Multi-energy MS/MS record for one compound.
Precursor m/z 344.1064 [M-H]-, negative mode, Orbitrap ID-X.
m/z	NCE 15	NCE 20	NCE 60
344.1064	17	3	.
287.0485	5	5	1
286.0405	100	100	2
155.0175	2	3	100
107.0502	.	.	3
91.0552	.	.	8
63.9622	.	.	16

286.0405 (C14H10N2O3S-) rules the low-energy spectrum, and 155.0175 (C7H7O2S-) rules the high-energy one.
1. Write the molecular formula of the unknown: C17H19N3O3S
2. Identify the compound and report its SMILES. Cc1ccc(S(=O)(=O)Nc2ccc3onc(CN(C)C)c3c2)cc1
